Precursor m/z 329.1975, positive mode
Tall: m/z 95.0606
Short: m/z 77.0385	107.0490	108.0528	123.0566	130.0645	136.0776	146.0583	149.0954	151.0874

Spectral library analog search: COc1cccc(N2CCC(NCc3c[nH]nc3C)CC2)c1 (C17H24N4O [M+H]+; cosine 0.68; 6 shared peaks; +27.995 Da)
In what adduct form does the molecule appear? [M+H]+
Provide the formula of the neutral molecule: C18H24N4O2
Detected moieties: urea, benzene ring, pyrazole
Translate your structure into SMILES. CCOc1ccc(C2CC2NC(=O)N(C)Cc2cnn(C)c2)cc1
Instrument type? Bruker timsTOF Pro 2
Collision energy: 40 eV
CCS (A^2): 262.2
